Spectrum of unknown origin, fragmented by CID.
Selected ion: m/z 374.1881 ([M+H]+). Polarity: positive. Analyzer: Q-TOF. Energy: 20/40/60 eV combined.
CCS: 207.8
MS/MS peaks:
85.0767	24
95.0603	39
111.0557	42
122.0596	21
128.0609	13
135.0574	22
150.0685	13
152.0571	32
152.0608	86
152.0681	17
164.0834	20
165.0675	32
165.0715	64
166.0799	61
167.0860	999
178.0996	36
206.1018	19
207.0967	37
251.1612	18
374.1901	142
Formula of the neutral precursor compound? C23H23N3O2. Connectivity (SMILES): O=C(c1ccc(O)nc1)N1CCN(C(c2ccccc2)c2ccccc2)CC1.
